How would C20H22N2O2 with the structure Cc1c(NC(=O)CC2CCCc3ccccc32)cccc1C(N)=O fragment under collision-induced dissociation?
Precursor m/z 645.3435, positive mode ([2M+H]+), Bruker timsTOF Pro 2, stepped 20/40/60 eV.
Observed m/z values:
91.055: 10 C7H7+; 108.083: 16; 131.088: 56; 176.071: 38 C10H10NO2+; 306.149: 57 C20H20NO2+; 323.175: 100 C20H23N2O2+
